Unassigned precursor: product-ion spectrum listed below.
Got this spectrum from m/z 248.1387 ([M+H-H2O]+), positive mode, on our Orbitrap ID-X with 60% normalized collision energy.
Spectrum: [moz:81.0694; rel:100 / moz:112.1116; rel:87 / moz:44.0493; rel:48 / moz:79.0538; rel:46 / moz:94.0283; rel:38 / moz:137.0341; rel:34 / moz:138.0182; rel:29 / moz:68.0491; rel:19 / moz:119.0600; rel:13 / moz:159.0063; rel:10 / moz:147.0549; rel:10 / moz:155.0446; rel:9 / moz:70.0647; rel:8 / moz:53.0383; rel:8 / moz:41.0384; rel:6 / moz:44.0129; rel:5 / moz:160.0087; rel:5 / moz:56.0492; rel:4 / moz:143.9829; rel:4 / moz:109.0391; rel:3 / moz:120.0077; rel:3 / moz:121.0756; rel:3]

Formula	C13H19N3O3
Rdbe	6
Smiles	CN(CC1(O)CCCC1)C(=O)c1cc(C(N)=O)c[nH]1
